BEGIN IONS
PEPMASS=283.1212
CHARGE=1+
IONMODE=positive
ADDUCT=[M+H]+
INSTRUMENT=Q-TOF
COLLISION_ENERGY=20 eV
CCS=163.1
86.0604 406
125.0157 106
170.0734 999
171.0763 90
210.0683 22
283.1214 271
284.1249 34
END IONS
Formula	C14H19ClN2O2
Smiles	CCN(Cc1ccccc1Cl)C(=O)C1CC(O)CN1
